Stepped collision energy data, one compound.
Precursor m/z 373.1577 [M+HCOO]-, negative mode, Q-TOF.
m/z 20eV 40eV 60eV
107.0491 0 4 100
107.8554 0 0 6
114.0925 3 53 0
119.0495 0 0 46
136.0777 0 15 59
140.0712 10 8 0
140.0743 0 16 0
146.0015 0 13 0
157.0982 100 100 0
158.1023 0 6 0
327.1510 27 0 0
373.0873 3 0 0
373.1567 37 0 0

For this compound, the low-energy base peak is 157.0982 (C7H13N2O2-) and the high-energy base peak is 107.0491 (C7H7O-).
What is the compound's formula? C16H22F2N2O3
Identified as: 1-{2-[2-(difluoromethoxy)phenyl]ethyl}-3-(2-hydroxycyclohexyl)urea
Translate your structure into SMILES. O=C(NCCc1ccccc1OC(F)F)NC1CCCCC1O
